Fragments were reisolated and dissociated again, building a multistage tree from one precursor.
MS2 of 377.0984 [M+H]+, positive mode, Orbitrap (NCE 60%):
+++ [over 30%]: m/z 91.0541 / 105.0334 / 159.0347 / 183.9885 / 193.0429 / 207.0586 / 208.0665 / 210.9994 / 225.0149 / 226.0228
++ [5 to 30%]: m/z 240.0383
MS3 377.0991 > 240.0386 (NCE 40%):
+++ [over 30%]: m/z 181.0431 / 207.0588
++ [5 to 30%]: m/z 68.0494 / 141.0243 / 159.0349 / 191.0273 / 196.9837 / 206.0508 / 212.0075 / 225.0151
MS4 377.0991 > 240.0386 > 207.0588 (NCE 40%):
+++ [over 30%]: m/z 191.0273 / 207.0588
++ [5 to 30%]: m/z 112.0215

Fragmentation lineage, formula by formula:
C18H21N2O3S2+ -(C8H9O2)-> C10H12N2OS2+ -(HS)-> C10H11N2OS+
1. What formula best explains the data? C18H20N2O3S2
2. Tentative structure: COCCn1c(SCC(=O)c2ccccc2)nc2c(c1=O)SC(C)C2
